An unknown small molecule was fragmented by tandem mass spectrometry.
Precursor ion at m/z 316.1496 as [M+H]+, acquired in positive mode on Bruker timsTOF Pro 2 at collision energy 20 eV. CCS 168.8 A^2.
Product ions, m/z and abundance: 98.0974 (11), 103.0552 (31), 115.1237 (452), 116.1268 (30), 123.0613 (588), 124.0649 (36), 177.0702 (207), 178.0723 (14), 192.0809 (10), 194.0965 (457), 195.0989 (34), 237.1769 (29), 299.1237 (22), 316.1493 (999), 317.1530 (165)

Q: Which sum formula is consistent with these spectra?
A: C14H22FN3O2S
Q: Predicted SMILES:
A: CC(c1ccccc1F)N1CCCC(CNS(N)(=O)=O)C1
